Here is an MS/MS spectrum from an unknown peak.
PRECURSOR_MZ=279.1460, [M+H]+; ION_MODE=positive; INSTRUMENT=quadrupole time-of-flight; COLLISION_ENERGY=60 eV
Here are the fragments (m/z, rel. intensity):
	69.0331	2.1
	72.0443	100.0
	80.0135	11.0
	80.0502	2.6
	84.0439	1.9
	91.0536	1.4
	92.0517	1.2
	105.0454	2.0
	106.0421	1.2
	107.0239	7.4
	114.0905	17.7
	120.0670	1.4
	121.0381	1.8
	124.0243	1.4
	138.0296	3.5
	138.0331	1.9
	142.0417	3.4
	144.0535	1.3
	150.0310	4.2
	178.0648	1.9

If [M+H]+ is correct, the neutral compound is 279.1460 - 1.0073 = 278.1387 Da.
The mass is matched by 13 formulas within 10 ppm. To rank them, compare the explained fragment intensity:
C13H18N4O3 +3.0 ppm, 96%
C11H15FN8 -5.9 ppm, 93%
C11H20F2N4S +3.8 ppm, 90%
C11H23N2O4P -2.9 ppm, 83%
Result: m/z 150.0310 explained (C6H4N3O2+, C13H18N4O3); not explained (C11H15FN8).
C13H18N4O3 was retained as the molecular formula: +3.0 ppm, RDBE 7, best fragment agreement.
Sub-formulas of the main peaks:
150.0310 C6H4N3O2+, loss of C7H15NO
138.0296 C5H4N3O2+, loss of C8H15NO
114.0905 C6H12NO+, loss of C7H7N3O2
107.0239 C5H3N2O+, loss of C8H16N2O2
72.0443 C3H6NO+, loss of C10H13N3O2
Match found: C13H18N4O3 / C(CC(=O)N(C)C)Cn1c(=O)c(C#N)cn(CC)c1=O
